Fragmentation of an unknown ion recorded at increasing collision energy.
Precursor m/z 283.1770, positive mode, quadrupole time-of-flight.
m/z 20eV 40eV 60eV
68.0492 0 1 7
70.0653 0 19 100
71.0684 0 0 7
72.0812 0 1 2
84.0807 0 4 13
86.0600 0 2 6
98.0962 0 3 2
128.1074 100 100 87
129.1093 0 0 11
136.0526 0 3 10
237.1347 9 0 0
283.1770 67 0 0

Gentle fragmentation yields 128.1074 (C7H14NO+) as the main ion, while stronger fragmentation makes 70.0653 (C4H8N+) the main ion.
1. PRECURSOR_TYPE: [M+H]+
2. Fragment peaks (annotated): 128.1074 C7H14NO+, 84.0807 C5H10N+, 70.0653 C4H8N+
3. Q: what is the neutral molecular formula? C13H22N4O3
4. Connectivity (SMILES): CCOC(=O)c1cnn(CCN2CCOCC2C)c1N
